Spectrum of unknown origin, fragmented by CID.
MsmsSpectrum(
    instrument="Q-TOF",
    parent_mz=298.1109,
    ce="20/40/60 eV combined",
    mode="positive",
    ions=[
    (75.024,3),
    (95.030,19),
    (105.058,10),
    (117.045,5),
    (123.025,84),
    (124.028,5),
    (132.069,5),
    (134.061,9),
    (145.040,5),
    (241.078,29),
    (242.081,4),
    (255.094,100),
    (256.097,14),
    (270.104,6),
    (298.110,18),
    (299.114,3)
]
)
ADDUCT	[M+H]+
FORMULA	C15H12FN5O
SMILES	Cn1nnnc1-c1cccc(NC(=O)c2ccccc2F)c1
